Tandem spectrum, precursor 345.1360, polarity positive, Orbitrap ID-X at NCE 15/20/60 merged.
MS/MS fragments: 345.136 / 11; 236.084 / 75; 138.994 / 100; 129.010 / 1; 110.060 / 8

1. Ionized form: [M+H]+
2. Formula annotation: C19H21ClN2O2
3. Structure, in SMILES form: Cc1cccnc1OCC1CCN(C(=O)c2ccccc2Cl)CC1
